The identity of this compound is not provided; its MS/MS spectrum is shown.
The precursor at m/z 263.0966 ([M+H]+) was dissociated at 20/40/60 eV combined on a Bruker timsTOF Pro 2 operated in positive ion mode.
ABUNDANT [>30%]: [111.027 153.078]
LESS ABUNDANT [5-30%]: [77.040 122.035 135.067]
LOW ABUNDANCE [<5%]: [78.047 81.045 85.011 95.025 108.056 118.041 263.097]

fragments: 153.078 C6H9N4O+; 135.067 C6H7N4+; 122.035 C5H4N3O+; 111.027 C6H7S+; 108.056 C5H6N3+
formula: C12H14N4OS
rdbe: 8
smiles: CC(c1cccs1)N(C)C(=O)c1cncnc1N
